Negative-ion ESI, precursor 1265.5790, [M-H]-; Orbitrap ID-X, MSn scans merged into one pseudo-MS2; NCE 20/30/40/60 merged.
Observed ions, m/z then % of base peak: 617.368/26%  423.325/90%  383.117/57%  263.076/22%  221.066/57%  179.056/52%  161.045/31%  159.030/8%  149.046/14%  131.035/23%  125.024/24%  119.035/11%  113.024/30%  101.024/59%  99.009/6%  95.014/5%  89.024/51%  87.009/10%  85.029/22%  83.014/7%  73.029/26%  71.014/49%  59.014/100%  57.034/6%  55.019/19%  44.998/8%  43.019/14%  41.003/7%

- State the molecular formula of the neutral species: C59H94O29
- Fragment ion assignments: 383.117 C14H23O12-, 221.066 C8H13O7-, 179.056 C6H11O6-, 161.045 C6H9O5-, 101.024 C4H5O3-, 89.024 C3H5O3-, 71.014 C3H3O2-, 59.014 C2H3O2-
- Notable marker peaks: 113.024 = hexuronic-acid or hexose ring fragment, 59.014 = acetate or sugar cross-ring ion
- Which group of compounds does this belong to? Lipids and lipid-like molecules > Prenol lipids > Terpene glycosides
- Biosynthesis-based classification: Terpenoids; Triterpenoids; Oleanane triterpenoids
- Suggested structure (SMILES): CC1(C)CCC2(C(=O)OC3OC(COC4OC(CO)C(O)C(O)C4OC4OC(CO)C(O)C(O)C4O)C(O)C(OC4OC(CO)C(O)C(O)C4O)C3O)CCC3(C)C(=CCC4C5(C)CCC(OC6OCC(O)C(O)C6O)C(C)(C(=O)O)C5CCC43C)C2C1
- Name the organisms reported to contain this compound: Dianthus versicolor, Dianthus japonicus, Dianthus chinensis
